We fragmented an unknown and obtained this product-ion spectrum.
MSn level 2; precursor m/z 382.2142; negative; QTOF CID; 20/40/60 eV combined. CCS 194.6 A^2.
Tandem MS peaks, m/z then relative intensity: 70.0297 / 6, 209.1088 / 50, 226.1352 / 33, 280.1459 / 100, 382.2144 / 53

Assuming [M-H]-, what neutral mass results? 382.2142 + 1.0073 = 383.2215 Da.
Filtering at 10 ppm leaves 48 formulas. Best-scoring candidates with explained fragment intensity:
C22H29N3O3 +1.5 ppm, 100%
C12H27F2N9O3 +2.6 ppm, 100%
C20H26FN7 -4.9 ppm, 100%
C18H25N9O +8.5 ppm, 100%
Coverage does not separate C22H29N3O3 from C20H26FN7; the formula is C22H29N3O3 (+1.5 ppm, RDBE 10).
Interpretation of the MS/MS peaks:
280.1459 C17H18N3O-, loss of C5H10O2
226.1352 C14H16N3-, loss of C8H12O3
209.1088 C14H13N2-, loss of C8H15NO3
70.0297 C3H4NO-, loss of C19H24N2O2
Q: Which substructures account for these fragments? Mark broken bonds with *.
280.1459 *CCC(=O)N1CCCCC1c1nc(-c2ccccc2)c[nH]1
226.1352 *N1CCCCC1c1nc(-c2ccccc2)c[nH]1
209.1088 *CCCCC(*)c1nc(-c2ccccc2)c[nH]1
The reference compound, n1c(-c2ccccc2)c[nH]c1C1CCCCN1C(=O)CCOC1CCOCC1, has the formula C22H29N3O3.
